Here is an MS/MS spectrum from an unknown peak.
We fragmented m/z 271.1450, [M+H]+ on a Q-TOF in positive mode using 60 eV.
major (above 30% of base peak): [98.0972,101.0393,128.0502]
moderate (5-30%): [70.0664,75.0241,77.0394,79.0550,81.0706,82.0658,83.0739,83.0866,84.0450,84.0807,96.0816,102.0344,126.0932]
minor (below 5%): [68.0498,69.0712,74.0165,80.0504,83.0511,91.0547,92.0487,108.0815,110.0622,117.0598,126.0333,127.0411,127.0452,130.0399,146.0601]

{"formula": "C16H18N2O2", "smiles": "O=C(Oc1cccc2cccnc12)N1CCCCCC1", "name": "quinolin-8-yl azepane-1-carboxylate"}
